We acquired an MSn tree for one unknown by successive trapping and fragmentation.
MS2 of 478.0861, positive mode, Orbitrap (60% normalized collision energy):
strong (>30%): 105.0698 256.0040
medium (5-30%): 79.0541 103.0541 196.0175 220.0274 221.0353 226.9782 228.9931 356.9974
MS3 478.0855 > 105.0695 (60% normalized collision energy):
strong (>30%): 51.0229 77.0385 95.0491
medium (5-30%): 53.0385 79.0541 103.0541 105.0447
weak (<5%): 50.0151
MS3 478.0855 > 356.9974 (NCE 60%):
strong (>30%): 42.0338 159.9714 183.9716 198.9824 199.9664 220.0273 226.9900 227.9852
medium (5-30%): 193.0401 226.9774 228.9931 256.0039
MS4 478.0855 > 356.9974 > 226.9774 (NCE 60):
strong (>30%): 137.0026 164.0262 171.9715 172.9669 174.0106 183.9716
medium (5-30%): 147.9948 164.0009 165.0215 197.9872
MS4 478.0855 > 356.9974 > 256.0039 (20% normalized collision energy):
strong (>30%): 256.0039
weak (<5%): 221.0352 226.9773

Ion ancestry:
C21H22Cl2N5O2S+ -(C13H13Cl2N5O2S)-> C8H9+
C21H22Cl2N5O2S+ -(C8H11N)-> C13H11Cl2N4O2S+
Adduct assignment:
[M+H]+
Molecular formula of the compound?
C21H21Cl2N5O2S
Structure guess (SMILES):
O=C(CSc1nnc(CC(=O)Nc2ccc(Cl)c(Cl)c2)n1C)NC(C)c1ccccc1
